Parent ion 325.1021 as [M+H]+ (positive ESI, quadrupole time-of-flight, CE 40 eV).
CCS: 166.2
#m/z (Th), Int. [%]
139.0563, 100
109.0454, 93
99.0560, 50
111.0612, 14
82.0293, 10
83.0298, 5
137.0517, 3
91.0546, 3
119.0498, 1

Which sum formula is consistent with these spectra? C15H17FN2O3S. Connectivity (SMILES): COc1ccc(F)cc1CSC(C)C(=O)Nc1cc(C)no1. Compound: 2-{[(5-fluoro-2-methoxyphenyl)methyl]sulfanyl}-N-(3-methyl-1,2-oxazol-5-yl)propanamide.
